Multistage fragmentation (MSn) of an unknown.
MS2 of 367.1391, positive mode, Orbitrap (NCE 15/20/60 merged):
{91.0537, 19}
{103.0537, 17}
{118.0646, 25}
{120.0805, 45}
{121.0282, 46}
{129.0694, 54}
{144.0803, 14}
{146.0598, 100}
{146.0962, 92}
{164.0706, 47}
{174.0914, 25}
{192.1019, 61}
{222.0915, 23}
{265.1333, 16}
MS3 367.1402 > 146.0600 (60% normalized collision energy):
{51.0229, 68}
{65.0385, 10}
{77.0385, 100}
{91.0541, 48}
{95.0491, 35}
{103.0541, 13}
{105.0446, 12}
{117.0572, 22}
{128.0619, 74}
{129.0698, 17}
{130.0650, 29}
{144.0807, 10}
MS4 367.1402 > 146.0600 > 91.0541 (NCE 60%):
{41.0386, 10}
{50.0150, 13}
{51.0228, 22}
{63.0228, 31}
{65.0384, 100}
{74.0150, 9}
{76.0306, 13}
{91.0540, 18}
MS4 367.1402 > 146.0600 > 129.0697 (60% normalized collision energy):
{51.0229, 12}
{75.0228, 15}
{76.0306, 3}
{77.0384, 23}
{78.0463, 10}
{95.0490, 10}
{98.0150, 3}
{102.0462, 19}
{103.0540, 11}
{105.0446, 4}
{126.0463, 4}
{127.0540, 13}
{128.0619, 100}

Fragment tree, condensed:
C19H19N4O4+ -(C10H11N3O3)-> C9H8NO+ -(C2HNO)-> C7H7+
Q: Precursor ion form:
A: [M+H]+
Q: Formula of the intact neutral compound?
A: C19H18N4O4
Q: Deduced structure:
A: CC(C(=O)NC(Cc1ccccc1)C(=O)O)n1nnc2ccccc2c1=O
